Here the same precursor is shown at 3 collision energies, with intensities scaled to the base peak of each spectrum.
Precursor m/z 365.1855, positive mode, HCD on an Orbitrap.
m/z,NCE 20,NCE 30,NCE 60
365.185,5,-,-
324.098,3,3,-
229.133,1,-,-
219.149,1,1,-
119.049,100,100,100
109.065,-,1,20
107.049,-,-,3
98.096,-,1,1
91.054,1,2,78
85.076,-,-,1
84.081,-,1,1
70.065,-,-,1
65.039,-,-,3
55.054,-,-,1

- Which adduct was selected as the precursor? [M+H]+
- Write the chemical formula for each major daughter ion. 119.049 C8H7O+; 109.065 C7H9O+; 91.054 C7H7+
- Give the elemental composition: C22H24N2O3
- Structure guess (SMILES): Cc1ccccc1C(=O)NC1CCN(C(=O)C2COc3ccccc32)CC1
